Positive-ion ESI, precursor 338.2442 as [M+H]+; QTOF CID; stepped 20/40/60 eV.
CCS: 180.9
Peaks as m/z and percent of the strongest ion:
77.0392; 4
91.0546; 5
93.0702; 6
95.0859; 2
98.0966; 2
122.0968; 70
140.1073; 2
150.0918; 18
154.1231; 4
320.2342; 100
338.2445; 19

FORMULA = C18H31N3O3
SMILES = O=C(CN1CCC(O)(C2CC2)C1)NCCCN1CCCCCC1=O
NAME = 2-(3-cyclopropyl-3-hydroxypyrrolidin-1-yl)-N-[3-(2-oxoazepan-1-yl)propyl]acetamide
